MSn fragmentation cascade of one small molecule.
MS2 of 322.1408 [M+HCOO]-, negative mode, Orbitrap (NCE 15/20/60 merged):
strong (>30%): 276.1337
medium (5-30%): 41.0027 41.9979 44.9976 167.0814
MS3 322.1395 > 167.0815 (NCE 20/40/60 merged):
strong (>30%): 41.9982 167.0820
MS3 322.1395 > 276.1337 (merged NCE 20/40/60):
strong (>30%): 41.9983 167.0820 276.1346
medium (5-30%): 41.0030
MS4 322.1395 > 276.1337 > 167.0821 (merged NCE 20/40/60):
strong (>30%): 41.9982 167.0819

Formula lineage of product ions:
C15H20N3O5- -(C7H9NO3)-> C8H11N2O2-
C15H20N3O5- -(CH2O2)-> C14H18N3O3- -(C6H7NO)-> C8H11N2O2-
Which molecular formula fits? C14H19N3O3. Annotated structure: NC(=O)C1(NC(=O)c2cc(C3CC3)no2)CCCCC1.
